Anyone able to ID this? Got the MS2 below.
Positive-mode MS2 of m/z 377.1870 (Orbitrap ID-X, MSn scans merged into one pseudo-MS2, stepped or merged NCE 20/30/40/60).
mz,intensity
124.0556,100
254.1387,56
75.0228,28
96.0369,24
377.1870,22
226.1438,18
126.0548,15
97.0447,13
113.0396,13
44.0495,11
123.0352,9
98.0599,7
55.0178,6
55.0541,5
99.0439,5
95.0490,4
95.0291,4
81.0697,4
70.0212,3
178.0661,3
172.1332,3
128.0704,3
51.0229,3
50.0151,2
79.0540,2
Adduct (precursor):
[M+H]+
Candidate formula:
C20H25FN2O4
What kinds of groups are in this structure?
amide, lactam, benzene ring, aryl fluoride
Give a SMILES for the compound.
O=C(C1CC(=O)N(c2ccc(F)cc2)C1)N1CCOCC2(CCOCC2)C1
